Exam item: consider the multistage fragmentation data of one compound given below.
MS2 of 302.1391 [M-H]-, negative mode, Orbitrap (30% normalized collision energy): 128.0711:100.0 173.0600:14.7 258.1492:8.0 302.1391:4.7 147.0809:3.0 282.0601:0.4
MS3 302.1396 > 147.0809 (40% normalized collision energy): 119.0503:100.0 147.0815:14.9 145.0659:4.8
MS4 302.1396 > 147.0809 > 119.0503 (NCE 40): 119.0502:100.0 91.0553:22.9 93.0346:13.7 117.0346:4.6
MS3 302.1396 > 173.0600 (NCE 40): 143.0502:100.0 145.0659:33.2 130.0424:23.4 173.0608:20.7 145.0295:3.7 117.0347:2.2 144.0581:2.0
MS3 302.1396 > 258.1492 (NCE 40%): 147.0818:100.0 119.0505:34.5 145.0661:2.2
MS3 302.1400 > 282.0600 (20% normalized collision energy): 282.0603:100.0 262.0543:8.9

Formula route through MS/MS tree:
C17H20NO4- -(C7H9NO3)-> C10H11O- -(C2H4)-> C8H7O-
C17H20NO4- -(C6H11NO2)-> C11H9O2-
C17H20NO4- -(CO2)-> C16H20NO2-
Deduce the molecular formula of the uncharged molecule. C17H21NO4
Structure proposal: O=C(O)C1CCCN(C(=O)C2CCCc3c(O)cccc32)C1
